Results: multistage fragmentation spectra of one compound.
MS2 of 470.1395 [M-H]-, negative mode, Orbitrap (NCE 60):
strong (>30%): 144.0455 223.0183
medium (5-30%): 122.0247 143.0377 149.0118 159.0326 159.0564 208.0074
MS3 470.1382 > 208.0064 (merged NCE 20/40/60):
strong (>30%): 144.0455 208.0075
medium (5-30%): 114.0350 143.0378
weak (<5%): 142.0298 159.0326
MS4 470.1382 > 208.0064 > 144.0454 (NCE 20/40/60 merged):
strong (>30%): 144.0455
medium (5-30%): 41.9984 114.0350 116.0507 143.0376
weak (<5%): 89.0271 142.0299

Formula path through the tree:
C23H24N3O6S- -(C14H18N2O3)-> C9H6NO3S- -(O2S)-> C9H6NO-
Q: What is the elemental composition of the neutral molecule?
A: C23H25N3O6S
Q: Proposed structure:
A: COc1ccc(NC(=O)C2CCN(S(=O)(=O)c3ccc4[nH]c(=O)ccc4c3)CC2)c(OC)c1
